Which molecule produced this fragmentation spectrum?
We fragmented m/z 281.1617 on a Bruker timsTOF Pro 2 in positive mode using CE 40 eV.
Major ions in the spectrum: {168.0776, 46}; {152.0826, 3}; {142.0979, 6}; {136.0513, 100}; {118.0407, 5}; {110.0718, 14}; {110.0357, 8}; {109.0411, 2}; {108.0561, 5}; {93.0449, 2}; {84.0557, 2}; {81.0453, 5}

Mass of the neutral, [M+H]+ basis: 281.1617 - 1.0073 = 280.1544 Da
Searched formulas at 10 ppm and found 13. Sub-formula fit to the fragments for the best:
C10H21FN4O4 -0.9 ppm, 86%
C11H25N2O4P -2.7 ppm, 96%
C13H20N4O3 +3.2 ppm, 100%
C12H25ClN2O3 -3.4 ppm, 89%
Formula C13H20N4O3 matches the most product ion signal (+3.2 ppm, 6 rings plus double bonds).
Fragment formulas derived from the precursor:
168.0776 C7H10N3O2+, loss of C6H11NO
142.0979 C6H12N3O+, loss of C7H9NO2
136.0513 C6H6N3O+, loss of C7H15NO2
110.0718 C5H8N3+, loss of C8H13NO3
110.0357 C4H4N3O+, loss of C9H17NO2
108.0561 C5H6N3+, loss of C8H15NO3
81.0453 C4H5N2+, loss of C9H16N2O3
This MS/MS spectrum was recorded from C(NC(=O)C(=O)Nc1ccn(CCOC)n1)C1CCC1, which has the formula C13H20N4O3.
